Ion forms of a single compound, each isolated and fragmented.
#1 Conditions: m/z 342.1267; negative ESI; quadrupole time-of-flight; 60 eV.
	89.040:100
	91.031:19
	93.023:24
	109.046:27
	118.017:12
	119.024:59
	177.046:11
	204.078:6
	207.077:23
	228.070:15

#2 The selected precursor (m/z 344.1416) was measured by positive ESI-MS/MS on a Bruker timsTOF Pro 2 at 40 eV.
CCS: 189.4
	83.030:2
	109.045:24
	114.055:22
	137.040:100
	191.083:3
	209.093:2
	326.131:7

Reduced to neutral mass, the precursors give 343.1340 from 342.1267 as [M-H]-; 343.1343 from 344.1416 as [M+H]+.
1. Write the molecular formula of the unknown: C18H18FN3O3
2. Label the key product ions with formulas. from the [M+H]+ precursor, 326.131 C18H17FN3O2+; 137.040 C8H6FO+; 114.055 C5H8NO2+; 109.045 C7H6F+
3. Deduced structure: Cc1ccc(C(=O)Nc2ccc(C(=O)N3CCOCC3)cn2)cc1F
